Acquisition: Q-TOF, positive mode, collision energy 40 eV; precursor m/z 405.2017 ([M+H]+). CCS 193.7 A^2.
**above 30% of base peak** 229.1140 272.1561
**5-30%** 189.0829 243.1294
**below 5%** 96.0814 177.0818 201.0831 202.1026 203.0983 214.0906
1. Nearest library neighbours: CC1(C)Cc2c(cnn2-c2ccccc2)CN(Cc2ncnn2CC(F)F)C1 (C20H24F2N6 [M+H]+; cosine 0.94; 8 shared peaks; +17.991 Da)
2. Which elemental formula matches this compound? C20H23F3N6
3. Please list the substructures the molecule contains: tertiary amine; benzene ring; pyrazole; aryl fluoride
4. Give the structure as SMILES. CC1(C)Cc2c(cnn2-c2ccccc2F)CN(Cc2ncnn2CC(F)F)C1
